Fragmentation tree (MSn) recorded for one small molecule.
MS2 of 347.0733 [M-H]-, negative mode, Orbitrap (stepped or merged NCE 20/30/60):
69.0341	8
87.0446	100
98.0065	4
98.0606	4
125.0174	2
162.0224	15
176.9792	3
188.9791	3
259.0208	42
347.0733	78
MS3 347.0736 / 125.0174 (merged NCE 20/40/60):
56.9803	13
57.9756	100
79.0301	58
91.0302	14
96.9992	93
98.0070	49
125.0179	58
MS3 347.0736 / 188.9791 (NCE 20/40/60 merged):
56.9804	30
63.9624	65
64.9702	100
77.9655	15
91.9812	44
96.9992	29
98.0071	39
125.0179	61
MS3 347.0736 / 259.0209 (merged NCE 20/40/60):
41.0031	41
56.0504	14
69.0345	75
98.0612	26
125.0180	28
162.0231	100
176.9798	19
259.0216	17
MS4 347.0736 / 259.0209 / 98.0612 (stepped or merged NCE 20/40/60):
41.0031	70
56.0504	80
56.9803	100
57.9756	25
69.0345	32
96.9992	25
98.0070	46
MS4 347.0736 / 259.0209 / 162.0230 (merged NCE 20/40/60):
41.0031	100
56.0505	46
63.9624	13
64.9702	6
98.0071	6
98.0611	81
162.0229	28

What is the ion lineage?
C13H19N2O5S2-, minus C8H14O3 gives C5H5N2O2S2-
C13H19N2O5S2-, minus C4H8O2 gives C9H11N2O3S2-, minus C4H3NO2S2 gives C5H8NO-
C13H19N2O5S2-, minus C4H8O2 gives C9H11N2O3S2-, minus C4H3NS gives C5H8NO3S-
1. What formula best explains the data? C13H20N2O5S2
2. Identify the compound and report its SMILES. Cc1ncc(S(=O)(=O)N2CCC(O)(C(C)(C)C(=O)O)CC2)s1
3. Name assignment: 2-{4-hydroxy-1-[(2-methyl-1,3-thiazol-5-yl)sulfonyl]piperidin-4-yl}-2-methylpropanoic acid
